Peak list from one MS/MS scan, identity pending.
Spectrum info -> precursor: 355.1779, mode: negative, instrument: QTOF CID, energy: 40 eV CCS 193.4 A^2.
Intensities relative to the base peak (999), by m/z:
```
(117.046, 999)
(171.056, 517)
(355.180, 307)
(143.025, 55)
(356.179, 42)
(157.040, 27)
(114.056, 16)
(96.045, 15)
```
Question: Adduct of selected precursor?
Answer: [M-H]-
Question: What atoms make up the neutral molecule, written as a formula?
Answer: C19H24N4O3
Question: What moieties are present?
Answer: amide, tertiary amine, nitrile, benzene ring, piperazine
Question: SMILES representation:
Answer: c1cc(NC(=O)CCN2CCN(C(=O)C3CCCO3)CC2)ccc1C#N
